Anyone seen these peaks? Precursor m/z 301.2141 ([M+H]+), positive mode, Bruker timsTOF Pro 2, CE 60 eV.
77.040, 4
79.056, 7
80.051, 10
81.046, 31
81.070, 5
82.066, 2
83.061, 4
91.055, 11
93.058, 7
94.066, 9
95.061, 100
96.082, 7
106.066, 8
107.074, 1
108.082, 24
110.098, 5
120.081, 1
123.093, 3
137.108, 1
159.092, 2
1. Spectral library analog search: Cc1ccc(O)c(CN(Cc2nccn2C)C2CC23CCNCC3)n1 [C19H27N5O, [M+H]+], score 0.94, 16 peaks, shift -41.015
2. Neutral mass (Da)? 300.2062
3. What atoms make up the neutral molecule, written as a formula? C16H24N6
4. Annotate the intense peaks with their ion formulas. 108.082 C7H10N+, 106.066 C7H8N+, 95.061 C5H7N2+, 94.066 C6H8N+, 91.055 C7H7+, 81.046 C4H5N2+, 80.051 C5H6N+, 79.056 C6H7+
5. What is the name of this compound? N-[(1-methyl-1H-imidazol-2-yl)methyl]-N-[(1H-pyrazol-3-yl)methyl]-6-azaspiro[2.5]octan-1-amine
6. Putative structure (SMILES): Cn1ccnc1CN(Cc1cc[nH]n1)C1CC12CCNCC2
